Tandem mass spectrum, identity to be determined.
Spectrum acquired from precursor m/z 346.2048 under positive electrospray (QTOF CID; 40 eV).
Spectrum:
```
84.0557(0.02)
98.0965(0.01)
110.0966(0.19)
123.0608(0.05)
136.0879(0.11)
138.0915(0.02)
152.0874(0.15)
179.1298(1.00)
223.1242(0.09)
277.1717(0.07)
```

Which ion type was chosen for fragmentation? [M+H]+
Give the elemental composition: C18H24FN5O
Translate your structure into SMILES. C(CNC(=O)CN1CCCC(Cn2cncn2)C1)c1ccc(F)cc1
